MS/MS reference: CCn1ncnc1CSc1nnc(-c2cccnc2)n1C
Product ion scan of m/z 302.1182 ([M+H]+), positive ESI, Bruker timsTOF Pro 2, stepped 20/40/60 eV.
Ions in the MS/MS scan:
high: 161.0830 [C8H9N4+] / 302.1188 [C13H16N7S+] / 142.0442 [C5H8N3S+]
mid: 110.0719 [C5H8N3+] / 114.0128 [C3H4N3S+] / 82.0410 [C3H4N3+]
low: 269.1393 / 120.0567 / 105.0452 / 78.0349 [C5H4N+] / 191.0395 [C8H7N4S+] / 70.0409 [C2H4N3+]
